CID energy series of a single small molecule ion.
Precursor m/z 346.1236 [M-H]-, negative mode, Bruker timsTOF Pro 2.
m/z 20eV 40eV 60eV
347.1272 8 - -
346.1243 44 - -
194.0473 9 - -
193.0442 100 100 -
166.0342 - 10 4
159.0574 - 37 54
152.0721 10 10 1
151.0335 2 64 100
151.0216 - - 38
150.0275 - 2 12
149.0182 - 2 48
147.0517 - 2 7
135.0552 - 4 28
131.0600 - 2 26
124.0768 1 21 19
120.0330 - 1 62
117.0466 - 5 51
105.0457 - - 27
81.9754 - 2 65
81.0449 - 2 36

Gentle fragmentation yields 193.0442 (C9H9N2OS-) as the main ion, while stronger fragmentation makes 151.0335 (C7H7N2S-) the main ion.
{"fragments": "193.0442 C9H9N2OS-, 152.0721 C8H10NO2-, 151.0335 C7H7N2S-, 150.0275 C7H6N2S-, 149.0182 C7H5N2S-, 135.0552 C7H7N2O-, 131.0600 C8H7N2-, 124.0768 C7H10NO-", "formula": "C17H21N3O3S", "smiles": "Cc1cc(-c2csc(NC(=O)CCCNC(=O)C3CC3)n2)c(C)o1"}
